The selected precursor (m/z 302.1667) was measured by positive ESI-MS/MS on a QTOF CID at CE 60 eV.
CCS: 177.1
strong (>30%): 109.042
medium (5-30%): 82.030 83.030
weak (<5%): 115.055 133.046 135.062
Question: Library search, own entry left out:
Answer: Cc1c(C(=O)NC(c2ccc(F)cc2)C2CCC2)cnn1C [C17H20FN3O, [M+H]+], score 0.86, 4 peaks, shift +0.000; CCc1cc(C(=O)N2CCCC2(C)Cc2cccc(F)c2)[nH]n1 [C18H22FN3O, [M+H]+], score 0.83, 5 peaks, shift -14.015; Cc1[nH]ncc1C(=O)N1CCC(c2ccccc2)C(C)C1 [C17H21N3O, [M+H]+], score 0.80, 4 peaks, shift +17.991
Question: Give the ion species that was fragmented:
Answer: [M+H]+
Question: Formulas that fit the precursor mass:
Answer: C19H24ClN (-1.0 ppm), C17H20FN3O (+1.3 ppm), C7H18F3N9O (+2.6 ppm); 21 CHNOPSFCl formulas within 10 ppm
Question: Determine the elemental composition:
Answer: C17H20FN3O
Question: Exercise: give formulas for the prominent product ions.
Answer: 109.042 C5H5N2O+, 82.030 C4H4NO+
Question: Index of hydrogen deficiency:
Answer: 9
Question: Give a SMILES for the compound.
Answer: Cc1[nH]ncc1C(=O)N1CCC(Cc2ccc(F)cc2)CC1
